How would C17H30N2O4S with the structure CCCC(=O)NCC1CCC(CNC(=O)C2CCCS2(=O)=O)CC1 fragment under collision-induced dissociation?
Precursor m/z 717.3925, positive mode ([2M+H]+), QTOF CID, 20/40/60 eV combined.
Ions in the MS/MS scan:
**intense** 359.200 [C17H31N2O4S+]
**moderate** 109.102 [C8H13+]
**faint** 164.037 [C5H10NO3S+], 272.132 [C13H22NO3S+]
Collision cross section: 257.0
